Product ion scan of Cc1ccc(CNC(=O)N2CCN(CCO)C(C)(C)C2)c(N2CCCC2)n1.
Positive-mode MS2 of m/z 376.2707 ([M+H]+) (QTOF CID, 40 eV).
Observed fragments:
106.0655 5
159.1495 3
161.1080 3
163.1235 30
167.1184 4
175.1235 100
185.1293 7
218.1294 49
Collision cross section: 198.3
